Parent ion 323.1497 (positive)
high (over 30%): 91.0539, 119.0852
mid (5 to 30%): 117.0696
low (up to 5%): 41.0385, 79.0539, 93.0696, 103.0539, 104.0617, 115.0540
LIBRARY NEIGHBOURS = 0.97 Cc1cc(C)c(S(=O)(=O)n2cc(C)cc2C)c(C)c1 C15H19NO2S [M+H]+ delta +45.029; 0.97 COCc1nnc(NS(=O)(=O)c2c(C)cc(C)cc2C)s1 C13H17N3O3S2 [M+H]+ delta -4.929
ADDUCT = [M+H]+
CANDIDATE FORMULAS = C10H19F5N4O2 (-1.2 ppm), C18H18N4O2 (-1.7 ppm), C11H23F4N2O2P (-2.8 ppm); 20 CHNOPSFCl formulas within 5 ppm
FORMULA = C18H18N4O2
FRAGMENTS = 119.0852 C9H11+, 117.0696 C9H9+, 91.0539 C7H7+
DIAGNOSTIC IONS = 91.0539 = benzyl/tropylium
NAME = N-[(4-ETHYLPHENYL)METHYL]-2-[5-(PYRIDIN-2-YL)-1,3,4-OXADIAZOL-2-YL]ACETAMIDE
SMILES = CCc1ccc(CNC(=O)Cc2nnc(-c3ccccn3)o2)cc1
INSTRUMENT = Orbitrap ID-X
COLLISION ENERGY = 60% (normalized)
